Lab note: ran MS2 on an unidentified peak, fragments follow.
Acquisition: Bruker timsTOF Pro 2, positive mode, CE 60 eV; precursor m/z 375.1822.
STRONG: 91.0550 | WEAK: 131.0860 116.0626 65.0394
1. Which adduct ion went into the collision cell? [M+H]+
2. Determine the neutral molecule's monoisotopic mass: 374.1743
3. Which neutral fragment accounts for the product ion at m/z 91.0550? C15H16N4O2
4. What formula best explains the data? C22H22N4O2
5. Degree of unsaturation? 14
6. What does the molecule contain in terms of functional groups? alcohol; benzene ring; pyrazole; pyrimidine
7. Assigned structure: c12cnn(Cc3ccccc3)c1ncn(CC(O)CCc1ccccc1)c2=O
